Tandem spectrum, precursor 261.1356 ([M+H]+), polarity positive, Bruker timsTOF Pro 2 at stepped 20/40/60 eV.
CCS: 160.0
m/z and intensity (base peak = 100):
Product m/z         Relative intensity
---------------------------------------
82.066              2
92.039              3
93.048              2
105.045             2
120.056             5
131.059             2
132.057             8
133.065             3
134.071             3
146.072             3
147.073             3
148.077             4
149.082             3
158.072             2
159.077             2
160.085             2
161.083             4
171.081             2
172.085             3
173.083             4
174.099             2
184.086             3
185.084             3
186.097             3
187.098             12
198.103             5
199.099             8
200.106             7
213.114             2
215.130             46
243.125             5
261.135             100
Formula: C13H16N4O2
Smiles: Cc1cc2c(N3CCC(C)(C(=O)O)C3)nccn2n1
